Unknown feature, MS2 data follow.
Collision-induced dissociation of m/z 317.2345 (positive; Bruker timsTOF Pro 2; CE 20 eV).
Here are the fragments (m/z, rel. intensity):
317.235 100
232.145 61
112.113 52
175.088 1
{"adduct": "[M+H]+", "formula": "C18H28N4O", "smiles": "O=C(N)c1ccc(N2CCN(CCN3CCCCC3)CC2)cc1"}
